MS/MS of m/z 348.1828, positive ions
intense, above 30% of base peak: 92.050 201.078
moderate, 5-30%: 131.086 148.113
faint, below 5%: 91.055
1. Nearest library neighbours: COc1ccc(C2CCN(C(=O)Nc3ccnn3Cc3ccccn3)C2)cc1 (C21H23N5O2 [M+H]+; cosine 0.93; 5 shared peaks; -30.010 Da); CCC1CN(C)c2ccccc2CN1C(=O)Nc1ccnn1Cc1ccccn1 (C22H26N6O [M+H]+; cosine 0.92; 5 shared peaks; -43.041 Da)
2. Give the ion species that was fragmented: [M+H]+
3. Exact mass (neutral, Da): 347.1746
4. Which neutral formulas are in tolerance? C9H26FN7O4S (+1.2 ppm), C20H21N5O (+2.6 ppm), C20H29NS2 (+4.0 ppm), C17H27F2NO2S (+7.1 ppm); 38 CHNOPSFCl formulas within 10 ppm
5. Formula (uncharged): C20H21N5O
6. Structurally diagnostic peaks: 91.055 = benzyl/tropylium
7. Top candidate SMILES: O=C(Nc1ccnn1Cc1ccccn1)N1CCC(c2ccccc2)C1
8. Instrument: Bruker timsTOF Pro 2
9. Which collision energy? 40 eV
10. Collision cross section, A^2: 187.7
